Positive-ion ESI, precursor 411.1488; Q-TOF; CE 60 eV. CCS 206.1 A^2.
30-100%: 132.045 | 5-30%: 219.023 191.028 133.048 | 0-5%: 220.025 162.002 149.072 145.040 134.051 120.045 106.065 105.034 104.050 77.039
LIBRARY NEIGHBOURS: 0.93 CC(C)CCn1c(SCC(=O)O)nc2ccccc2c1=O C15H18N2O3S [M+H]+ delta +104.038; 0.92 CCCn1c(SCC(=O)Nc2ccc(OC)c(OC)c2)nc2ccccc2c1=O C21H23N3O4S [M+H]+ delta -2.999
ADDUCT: [M+H]+
NEUTRAL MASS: 410.1413
CANDIDATE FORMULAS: C21H22N4O3S (+0.6 ppm), C15H29F3O5S2 (+1.6 ppm), C19H24F5O2P (-4.6 ppm), C17H24F2O9 (+6.5 ppm), C18H23ClF4N2O2 (+7.6 ppm); 182 CHNOPSFCl formulas within 10 ppm
FORMULA: C21H22N4O3S
SMILES: c12ccccc1c(=O)n(CC(C)C)c(SCC(=O)Nc1ccc(C(N)=O)cc1)n2
